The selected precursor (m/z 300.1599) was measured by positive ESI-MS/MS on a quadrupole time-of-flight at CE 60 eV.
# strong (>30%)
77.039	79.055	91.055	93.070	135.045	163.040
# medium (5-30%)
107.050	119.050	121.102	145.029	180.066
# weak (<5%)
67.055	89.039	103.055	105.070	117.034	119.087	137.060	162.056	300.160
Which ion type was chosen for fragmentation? [M+H]+
Determine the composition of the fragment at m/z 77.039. C6H5+
How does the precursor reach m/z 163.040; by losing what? C9H15N
Diagnostic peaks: 77.039 = phenyl
MolecularFormula: C18H21NO3
Notes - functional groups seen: carboxylic acid; amide; benzene ring; piperidine
Which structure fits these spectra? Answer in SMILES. Cc1ccc(C(=O)N2C3CC4CC(C3)CC2C4)cc1C(=O)O
